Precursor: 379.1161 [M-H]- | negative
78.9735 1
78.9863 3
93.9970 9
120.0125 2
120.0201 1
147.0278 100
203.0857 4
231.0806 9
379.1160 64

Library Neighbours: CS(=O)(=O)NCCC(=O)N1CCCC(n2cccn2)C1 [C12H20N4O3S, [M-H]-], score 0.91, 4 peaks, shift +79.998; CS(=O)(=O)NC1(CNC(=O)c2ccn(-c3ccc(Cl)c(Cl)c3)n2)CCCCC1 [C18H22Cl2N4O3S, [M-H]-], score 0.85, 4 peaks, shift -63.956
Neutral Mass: 380.1228
Formula: C18H24N2O3S2
Groups: amide; sulfonamide; benzene ring; piperidine; thiophene
Smiles: Cc1ccc2sc(C(=O)N3CCCCC3CCNS(C)(=O)=O)cc2c1
Name: N-{2-[1-(5-methyl-1-benzothiophene-2-carbonyl)piperidin-2-yl]ethyl}methanesulfonamide
Instrument: Bruker timsTOF Pro 2
Collision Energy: 20/40/60 eV combined
Ccs: 190.5
